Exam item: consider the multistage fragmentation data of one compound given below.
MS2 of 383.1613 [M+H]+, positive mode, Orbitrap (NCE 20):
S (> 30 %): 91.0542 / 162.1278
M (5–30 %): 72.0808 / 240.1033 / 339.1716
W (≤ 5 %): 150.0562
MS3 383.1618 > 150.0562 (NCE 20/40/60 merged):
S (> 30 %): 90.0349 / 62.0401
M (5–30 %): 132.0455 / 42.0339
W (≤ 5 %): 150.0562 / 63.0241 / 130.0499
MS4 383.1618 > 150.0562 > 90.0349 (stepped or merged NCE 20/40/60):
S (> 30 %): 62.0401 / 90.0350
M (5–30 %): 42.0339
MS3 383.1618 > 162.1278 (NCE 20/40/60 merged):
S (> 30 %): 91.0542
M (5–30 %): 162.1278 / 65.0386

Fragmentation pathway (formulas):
C18H24FN2O6+ -(C13H15NO3)-> C5H9FNO3+ -(C2H4O2)-> C3H5FNO+
C18H24FN2O6+ -(C7H8FNO6)-> C11H16N+
Question: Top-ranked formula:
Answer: C18H23FN2O6
Question: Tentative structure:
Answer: O=C(NC(C(=O)NC(CC(=O)O)C(=O)CF)C(C)C)OCc1ccccc1
